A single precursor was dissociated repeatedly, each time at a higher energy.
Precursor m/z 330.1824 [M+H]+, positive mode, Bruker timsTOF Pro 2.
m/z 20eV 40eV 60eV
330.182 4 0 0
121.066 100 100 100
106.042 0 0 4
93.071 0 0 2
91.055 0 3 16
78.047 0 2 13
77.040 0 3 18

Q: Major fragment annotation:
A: 121.066 C8H9O+; 91.055 C7H7+; 78.047 C6H6+; 77.040 C6H5+
Q: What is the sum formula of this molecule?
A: C18H23N3O3
Q: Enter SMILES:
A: COc1ccc(Cn2ccc(NC(=O)C3(O)CCCCC3)n2)cc1
